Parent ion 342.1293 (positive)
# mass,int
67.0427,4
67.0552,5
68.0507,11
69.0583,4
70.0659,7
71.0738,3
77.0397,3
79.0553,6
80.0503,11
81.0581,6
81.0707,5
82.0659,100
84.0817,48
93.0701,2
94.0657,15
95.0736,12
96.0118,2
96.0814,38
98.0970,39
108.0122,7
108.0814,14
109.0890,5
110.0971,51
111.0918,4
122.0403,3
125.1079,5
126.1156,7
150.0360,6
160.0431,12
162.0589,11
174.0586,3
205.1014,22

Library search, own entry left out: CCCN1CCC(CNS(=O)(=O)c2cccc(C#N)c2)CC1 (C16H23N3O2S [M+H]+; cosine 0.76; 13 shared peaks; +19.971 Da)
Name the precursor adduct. [M+H]+
Which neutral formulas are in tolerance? C13H14F3N7O (+2.4 ppm), C15H20FN3O3S (+3.2 ppm), C23H19NS (-5.3 ppm), C17H18F3NO3 (-5.4 ppm); 63 CHNOPSFCl formulas within 10 ppm
Molecular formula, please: C15H20FN3O3S
Top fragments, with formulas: 110.0971 C7H12N+, 98.0970 C6H12N+, 96.0814 C6H10N+, 84.0817 C5H10N+, 82.0659 C5H8N+
Assigned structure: CS(=O)(=O)NCC1CCN(Cc2nc3ccc(F)cc3o2)CC1
Which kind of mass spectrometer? Bruker timsTOF Pro 2
Energy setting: 60 eV
CCS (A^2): 180.7
